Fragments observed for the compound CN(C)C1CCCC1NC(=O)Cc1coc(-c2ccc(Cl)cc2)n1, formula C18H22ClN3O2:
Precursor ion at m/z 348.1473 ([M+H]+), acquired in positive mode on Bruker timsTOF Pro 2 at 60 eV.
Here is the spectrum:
Low abundance: 112.1123 | Less abundant: 84.0811 101.0389 102.0467 111.0001 138.9951 164.0271 192.0220 220.0170 | Abundant: 137.0158
